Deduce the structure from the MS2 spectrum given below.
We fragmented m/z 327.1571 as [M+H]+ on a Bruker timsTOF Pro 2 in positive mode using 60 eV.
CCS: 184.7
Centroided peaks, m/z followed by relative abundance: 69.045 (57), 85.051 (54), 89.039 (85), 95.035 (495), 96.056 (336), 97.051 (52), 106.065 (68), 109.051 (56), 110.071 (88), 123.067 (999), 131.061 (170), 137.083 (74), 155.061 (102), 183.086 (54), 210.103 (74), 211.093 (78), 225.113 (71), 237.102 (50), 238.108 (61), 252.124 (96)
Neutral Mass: 326.1491
Precursor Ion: C16H19N6O2+
Fragments: 252.124 C14H14N5+, 131.061 C8H7N2+, 89.039 C7H5+
Formula: C16H18N6O2
Rdbe: 11
Groups: methoxy, aniline nitrogen, carbamate, benzene ring, pyrimidine
Smiles: CCc1cc(Nc2ccc(CNC(=O)OC)cc2)n2ncnc2n1
Name: methyl N-{[4-({5-ethyl-[1,2,4]triazolo[1,5-a]pyrimidin-7-yl}amino)phenyl]methyl}carbamate
